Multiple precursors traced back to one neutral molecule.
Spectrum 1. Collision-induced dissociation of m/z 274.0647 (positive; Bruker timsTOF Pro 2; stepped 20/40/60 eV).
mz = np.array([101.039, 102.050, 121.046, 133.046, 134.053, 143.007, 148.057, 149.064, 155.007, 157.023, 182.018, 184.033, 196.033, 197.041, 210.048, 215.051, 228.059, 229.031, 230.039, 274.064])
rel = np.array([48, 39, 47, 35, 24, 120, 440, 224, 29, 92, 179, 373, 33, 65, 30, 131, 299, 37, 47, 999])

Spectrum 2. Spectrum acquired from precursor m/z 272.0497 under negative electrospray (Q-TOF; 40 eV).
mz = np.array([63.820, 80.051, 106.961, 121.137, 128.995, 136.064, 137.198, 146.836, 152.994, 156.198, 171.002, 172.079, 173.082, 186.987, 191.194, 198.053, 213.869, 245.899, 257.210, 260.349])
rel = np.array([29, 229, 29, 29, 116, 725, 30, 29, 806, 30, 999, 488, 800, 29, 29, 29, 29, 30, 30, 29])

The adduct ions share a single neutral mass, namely 273.0574 from 274.0647 as [M+H]+; 273.0570 from 272.0497 as [M-H]-.
FORMULA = C12H13ClFNO3
FRAGMENTS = from the [M+H]+ precursor, 228.059 C11H12ClFNO+, 184.033 C9H8ClFN+, 182.018 C9H6ClFN+, 149.064 C9H8FN+, 148.057 C9H7FN+
SMILES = O=C(O)CN1CCOC(c2ccc(F)c(Cl)c2)C1
